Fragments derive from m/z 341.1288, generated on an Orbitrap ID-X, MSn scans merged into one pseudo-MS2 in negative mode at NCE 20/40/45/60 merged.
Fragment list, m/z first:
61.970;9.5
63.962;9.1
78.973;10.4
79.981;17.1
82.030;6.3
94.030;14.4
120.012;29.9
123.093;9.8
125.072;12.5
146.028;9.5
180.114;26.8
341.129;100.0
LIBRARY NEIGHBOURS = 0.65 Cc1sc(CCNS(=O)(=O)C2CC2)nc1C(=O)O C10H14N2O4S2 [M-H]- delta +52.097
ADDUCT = [M-H]-
NEUTRAL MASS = 342.1362
CANDIDATE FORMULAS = C14H22N4O4S (-0.3 ppm), C9H20ClF5N6 (+0.8 ppm), C22H18N2O2 (-2.2 ppm), C7H19F5N8S (-3.7 ppm), C15H18N8S (-4.2 ppm); 33 CHNOPSFCl formulas within 5 ppm
FORMULA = C14H22N4O4S
PRECURSOR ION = C14H21N4O4S-
RDBE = 6
GROUPS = sulfonamide; piperidine; pyrimidine
SMILES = Cn1cc(N2CCC(NS(=O)(=O)C3CC3)CC2)c(=O)n(C)c1=O
